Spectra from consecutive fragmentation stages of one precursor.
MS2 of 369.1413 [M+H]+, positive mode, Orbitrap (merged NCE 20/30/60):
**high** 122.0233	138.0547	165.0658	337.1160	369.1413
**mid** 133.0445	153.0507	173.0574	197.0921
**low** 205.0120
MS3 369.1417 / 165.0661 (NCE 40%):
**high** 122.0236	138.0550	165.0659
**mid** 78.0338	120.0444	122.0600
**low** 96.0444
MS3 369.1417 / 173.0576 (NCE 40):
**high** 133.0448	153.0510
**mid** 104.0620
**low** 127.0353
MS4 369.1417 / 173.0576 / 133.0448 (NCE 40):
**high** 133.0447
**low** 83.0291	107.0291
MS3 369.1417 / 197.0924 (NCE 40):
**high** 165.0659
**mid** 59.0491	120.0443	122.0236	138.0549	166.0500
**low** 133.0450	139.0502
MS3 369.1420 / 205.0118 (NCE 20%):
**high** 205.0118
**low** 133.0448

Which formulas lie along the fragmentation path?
C18H20F3N2O3+, minus C10H11F3O gives C8H9N2O2+
C18H20F3N2O3+, minus C9H12N2O3 gives C9H8F3+, minus F2H2 gives C9H6F+
C18H20F3N2O3+, minus C9H7F3 gives C9H13N2O3+
formula: C18H19F3N2O3
smiles: COCCn1cc(C(=O)NC(C)c2cccc(C(F)(F)F)c2)ccc1=O
